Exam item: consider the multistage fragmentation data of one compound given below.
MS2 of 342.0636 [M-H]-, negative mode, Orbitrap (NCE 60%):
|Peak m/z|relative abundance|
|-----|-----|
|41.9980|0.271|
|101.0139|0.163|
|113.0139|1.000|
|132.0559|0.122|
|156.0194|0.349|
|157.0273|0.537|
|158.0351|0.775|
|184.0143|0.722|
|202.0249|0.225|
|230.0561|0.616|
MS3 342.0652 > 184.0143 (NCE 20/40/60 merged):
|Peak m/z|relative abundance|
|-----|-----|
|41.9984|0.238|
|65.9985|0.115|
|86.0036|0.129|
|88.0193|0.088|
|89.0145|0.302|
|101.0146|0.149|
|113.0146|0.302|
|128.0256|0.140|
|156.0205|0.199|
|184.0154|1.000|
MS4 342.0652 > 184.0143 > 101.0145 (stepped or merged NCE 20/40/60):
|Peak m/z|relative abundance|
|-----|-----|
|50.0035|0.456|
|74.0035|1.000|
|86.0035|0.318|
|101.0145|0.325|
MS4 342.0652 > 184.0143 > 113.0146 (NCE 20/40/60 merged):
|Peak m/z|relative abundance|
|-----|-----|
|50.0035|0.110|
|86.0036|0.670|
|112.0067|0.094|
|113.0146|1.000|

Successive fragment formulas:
C17H13ClN3O3- -(C8H11ClO)-> C9H2N3O2- -(C2HNO2)-> C7HN2-
1. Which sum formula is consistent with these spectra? C17H14ClN3O3
2. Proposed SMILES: CCOC(=O)c1cnn2ccc(NC(=O)c3ccccc3Cl)cc12
